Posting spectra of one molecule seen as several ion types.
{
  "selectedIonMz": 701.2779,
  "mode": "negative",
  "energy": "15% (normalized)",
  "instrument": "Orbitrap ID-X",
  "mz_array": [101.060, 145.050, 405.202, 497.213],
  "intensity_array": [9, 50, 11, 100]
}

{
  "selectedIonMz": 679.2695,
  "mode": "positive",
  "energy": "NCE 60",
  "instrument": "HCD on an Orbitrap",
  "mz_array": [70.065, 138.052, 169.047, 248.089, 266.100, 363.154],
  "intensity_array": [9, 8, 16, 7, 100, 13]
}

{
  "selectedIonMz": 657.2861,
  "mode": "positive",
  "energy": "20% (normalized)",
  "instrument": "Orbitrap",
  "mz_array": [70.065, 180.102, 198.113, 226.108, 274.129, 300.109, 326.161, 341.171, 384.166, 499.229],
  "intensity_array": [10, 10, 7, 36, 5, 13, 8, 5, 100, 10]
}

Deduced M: 656.2797 from 701.2779 as [M+HCOO]-, 656.2803 from 679.2695 as [M+Na]+, 656.2788 from 657.2861 as [M+H]+.
Question: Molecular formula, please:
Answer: C30H44N2O14
Question: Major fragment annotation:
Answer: from the [M+H]+ precursor, 499.229 C23H35N2O10+; 384.166 C18H26NO8+; 300.109 C13H18NO7+; 226.108 C11H16NO4+; 70.065 C4H8N+
Question: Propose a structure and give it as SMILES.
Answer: O=C(OCOC(=O)C1CCCN1C(=O)CCCCC(=O)N1CCCC1C(=O)OCOC(=O)OC1CCOCC1)OC1CCOCC1
Question: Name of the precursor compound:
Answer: amyloid P-IN-1
